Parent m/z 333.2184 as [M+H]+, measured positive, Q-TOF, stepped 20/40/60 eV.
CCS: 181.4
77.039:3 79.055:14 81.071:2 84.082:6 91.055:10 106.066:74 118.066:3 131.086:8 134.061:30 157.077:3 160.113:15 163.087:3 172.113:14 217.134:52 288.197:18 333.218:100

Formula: C19H28N2O3
Smiles: C1(COC2CCN(C(C(N)=O)c3ccccc3)CC2)CCCCO1
